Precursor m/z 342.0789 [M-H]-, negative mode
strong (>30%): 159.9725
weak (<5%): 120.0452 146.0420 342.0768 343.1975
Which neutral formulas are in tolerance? C11H11F6N5O (-1.8 ppm), C15H19Cl2N3O2 (+2.2 ppm), C16H19F2NOS2 (-4.2 ppm), C12H15FN5O4P (+4.7 ppm); 88 CHNOPSFCl formulas within 10 ppm
Which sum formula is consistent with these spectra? C15H19Cl2N3O2
Peak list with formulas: 159.9725 C6H4Cl2N-
Suggested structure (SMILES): CC(C(=O)Nc1cc(Cl)ccc1Cl)N1CCCC(C(N)=O)C1
Name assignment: 1-{1-[(2,5-dichlorophenyl)carbamoyl]ethyl}piperidine-3-carboxamide
MS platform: Bruker timsTOF Pro 2
Which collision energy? 40 eV
CCS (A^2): 179.1
